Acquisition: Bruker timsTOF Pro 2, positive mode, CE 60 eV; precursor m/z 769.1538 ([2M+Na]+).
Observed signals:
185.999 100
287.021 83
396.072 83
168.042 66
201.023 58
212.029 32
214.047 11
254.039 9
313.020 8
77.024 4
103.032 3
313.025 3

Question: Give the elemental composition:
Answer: C14H14F3N5O2S
Question: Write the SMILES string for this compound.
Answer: O=C(CSc1nnnn1C1CC1)NCc1ccccc1OC(F)(F)F
Question: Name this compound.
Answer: 2-[(1-cyclopropyl-1H-1,2,3,4-tetrazol-5-yl)sulfanyl]-N-{[2-(trifluoromethoxy)phenyl]methyl}acetamide
